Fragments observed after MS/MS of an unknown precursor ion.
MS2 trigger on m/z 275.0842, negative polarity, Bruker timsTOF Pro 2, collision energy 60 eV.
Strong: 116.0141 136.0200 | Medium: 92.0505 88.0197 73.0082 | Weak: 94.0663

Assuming [M-H]-, what neutral mass results? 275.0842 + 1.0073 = 276.0915 Da.
38 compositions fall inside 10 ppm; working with C14H13FN2O3 (+1.7 ppm; RDBE 9).
Candidate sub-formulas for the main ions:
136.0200 C7H3FNO-, loss of C7H9NO2
116.0141 C7H2NO-, loss of C7H10FNO2
94.0663 C6H8N-, loss of C8H4FNO3
92.0505 C6H6N-, loss of C8H6FNO3
88.0197 C6H2N-, loss of C8H10FNO3
73.0082 C6H-, loss of C8H11FN2O3
What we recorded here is 4-(1-cyanocyclopentaneamido)-3-fluorobenzoic acid, with formula C14H13FN2O3 and SMILES N#CC1(C(=O)Nc2ccc(C(=O)O)cc2F)CCCC1.
